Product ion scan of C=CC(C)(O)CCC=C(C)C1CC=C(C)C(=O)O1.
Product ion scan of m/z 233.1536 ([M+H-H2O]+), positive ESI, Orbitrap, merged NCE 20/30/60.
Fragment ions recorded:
79.054 (47, C6H7+), 91.054 (100, C7H7+), 93.070 (48, C7H9+), 95.086 (69, C7H11+), 105.070 (57, C8H9+), 107.086 (53, C8H11+), 119.086 (55, C9H11+), 145.101 (52, C11H13+), 159.117 (67, C12H15+), 187.149 (61, C14H19+), 215.144 (75, C15H19O+), 233.154 (69, C15H21O2+)
